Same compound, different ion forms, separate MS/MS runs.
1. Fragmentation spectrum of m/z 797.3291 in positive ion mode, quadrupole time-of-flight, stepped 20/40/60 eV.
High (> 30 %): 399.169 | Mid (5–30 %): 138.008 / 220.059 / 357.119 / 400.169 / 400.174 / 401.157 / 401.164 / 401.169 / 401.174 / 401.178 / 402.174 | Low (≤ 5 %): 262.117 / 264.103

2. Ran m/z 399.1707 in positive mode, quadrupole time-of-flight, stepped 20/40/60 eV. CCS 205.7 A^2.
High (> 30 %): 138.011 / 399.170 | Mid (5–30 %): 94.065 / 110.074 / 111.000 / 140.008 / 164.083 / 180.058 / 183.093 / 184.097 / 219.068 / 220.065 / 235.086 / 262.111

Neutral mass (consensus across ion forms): 398.1609 from 797.3291 as [2M+H]+; 398.1634 from 399.1707 as [M+H]+
Formula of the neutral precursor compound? C20H23ClN6O. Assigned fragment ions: from the [M+H]+ precursor, 235.086 C15H11N2O+, 220.065 C11H11ClN3+, 219.068 C12H12ClN2+, 164.083 C8H10N3O+, 111.000 C6H4Cl+. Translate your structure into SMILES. CC(C)c1c(NC2CCN(c3cnn(C)c3)C2=O)cnn1-c1ccc(Cl)cc1. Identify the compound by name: 3-{[1-(4-chlorophenyl)-5-(propan-2-yl)-1H-pyrazol-4-yl]amino}-1-(1-methyl-1H-pyrazol-4-yl)pyrrolidin-2-one.
